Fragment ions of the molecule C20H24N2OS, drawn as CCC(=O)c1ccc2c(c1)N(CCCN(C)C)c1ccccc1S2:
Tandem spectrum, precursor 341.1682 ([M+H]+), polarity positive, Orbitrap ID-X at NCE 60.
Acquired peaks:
42.0338 -> I=2 "C2H4N+" | 58.0650 -> I=100 "C3H8N+" | 86.0962 -> I=49 "C5H12N+" | 236.1076 -> I=5 "C16H14NO+"
